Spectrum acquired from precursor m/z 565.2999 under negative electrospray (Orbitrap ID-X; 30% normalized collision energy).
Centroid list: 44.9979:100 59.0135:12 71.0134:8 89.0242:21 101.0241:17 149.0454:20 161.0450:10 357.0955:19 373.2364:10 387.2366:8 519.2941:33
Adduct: [M+HCOO]-
Neutral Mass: 520.3036
Precursor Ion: C30H45O10-
Fragments: 519.2941 C29H43O8-; 149.0454 C5H9O5-; 101.0241 C4H5O3-; 89.0242 C3H5O3-; 44.9979 CHO2-
Neutral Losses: CH2O2 (formic acid from the adduct) to 519.2941
Diagnostic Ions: 59.0135 = acetate or sugar cross-ring ion
Formula: C29H44O8
Rdbe: 8
Class: Lipids and lipid-like molecules > Steroids and steroid derivatives > Steroid lactones
Np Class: Terpenoids > Steroids
Groups: lactone, alcohol, glycoside, steroid-type tetracycle
Name: Evomonoside
Smiles: CC1OC(OC2CCC3(C)C(CCC4C3CCC3(C)C(C5=CC(=O)OC5)CCC43O)C2)C(O)C(O)C1O
Reported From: Erysimum marshallii, Thevetia peruviana and others
